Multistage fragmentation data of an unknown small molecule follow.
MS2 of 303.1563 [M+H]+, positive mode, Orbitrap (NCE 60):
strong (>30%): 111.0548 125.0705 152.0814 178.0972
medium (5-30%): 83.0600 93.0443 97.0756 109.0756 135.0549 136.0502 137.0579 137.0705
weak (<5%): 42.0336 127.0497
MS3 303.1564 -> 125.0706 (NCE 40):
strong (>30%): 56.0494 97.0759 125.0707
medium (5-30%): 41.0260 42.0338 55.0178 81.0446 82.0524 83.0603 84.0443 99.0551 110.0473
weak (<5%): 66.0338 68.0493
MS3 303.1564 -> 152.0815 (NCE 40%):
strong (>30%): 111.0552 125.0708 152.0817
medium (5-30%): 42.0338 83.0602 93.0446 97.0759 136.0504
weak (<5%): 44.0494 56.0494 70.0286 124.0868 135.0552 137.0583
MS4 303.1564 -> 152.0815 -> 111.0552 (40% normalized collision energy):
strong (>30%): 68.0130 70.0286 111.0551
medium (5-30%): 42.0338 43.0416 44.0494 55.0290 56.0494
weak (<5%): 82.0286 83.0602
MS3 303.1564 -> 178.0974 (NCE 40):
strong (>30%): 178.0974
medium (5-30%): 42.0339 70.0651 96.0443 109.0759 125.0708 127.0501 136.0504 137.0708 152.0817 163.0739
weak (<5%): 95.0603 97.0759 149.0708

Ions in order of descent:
C14H19N6O2+ -(C7H9N3O)-> C7H10N3O+ -(C2H3N)-> C5H7N2O+
C14H19N6O2+ -(C5H7N3O)-> C9H12N3O+
{"formula": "C14H18N6O2", "smiles": "O(C)c1cc(N2CCN(c3nccn(C)c3=O)CC2)ncn1", "name": "3-[4-(6-methoxypyrimidin-4-yl)piperazin-1-yl]-1-methyl-1,2-dihydropyrazin-2-one"}
